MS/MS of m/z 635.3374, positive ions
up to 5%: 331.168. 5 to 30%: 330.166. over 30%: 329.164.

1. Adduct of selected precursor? [2M+Na]+
2. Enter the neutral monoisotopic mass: 306.1744
3. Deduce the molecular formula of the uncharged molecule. C17H23FN2O2
4. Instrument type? Bruker timsTOF Pro 2
5. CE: 40 eV
6. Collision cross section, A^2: 248.1
